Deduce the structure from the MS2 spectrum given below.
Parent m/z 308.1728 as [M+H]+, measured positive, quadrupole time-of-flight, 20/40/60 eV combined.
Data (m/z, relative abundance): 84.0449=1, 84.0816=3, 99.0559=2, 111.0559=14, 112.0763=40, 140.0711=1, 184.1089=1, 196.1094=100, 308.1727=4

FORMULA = C14H21N5O3
SMILES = CCCc1nc(CN2CC(C)OC(c3nnc(C)o3)C2)no1
